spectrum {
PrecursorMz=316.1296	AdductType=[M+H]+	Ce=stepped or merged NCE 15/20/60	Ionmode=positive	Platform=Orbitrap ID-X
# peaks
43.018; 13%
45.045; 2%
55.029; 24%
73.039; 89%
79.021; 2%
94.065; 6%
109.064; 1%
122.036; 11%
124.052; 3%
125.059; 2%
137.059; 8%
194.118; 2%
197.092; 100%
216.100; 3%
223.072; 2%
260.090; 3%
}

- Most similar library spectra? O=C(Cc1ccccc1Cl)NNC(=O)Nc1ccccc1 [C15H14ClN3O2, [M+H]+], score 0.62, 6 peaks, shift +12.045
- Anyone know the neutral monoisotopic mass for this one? 315.1219
- Candidate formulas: C16H23ClFNS (-0.2 ppm), C16H17N3O4 (+1.3 ppm), C13H21ClF3NO2 (+3.3 ppm), C15H22ClNO4 (-4.5 ppm); 20 CHNOPSFCl formulas within 5 ppm
- Which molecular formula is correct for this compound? C16H17N3O4
- Which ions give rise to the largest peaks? 197.092 C9H13N2O3+; 137.059 C8H9O2+; 73.039 C2H5N2O+; 55.029 C2H3N2+; 43.018 C2H3O+
- Connectivity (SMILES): COc1ccccc1OCC(=O)NNC(=O)Nc1ccccc1
